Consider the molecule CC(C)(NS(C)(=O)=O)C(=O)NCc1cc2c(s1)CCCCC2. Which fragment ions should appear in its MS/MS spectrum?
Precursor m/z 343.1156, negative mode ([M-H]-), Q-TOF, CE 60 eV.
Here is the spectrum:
{"mzs": [63.962,77.978,78.974,78.986,93.997,151.059],
 "intensities": [22,21,102,29,202,999]}
